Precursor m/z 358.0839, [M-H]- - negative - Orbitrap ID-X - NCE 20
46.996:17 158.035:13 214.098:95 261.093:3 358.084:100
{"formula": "C15H16F3N3O2S", "precursor_ion": "C15H15F3N3O2S-", "fragments": "214.098 C12H12N3O-; 158.035 C8H4N3O-; 46.996 CH3S-", "smiles": "CSCC(C)(C)C(=O)Nc1ccc(-c2noc(C(F)(F)F)n2)cc1"}
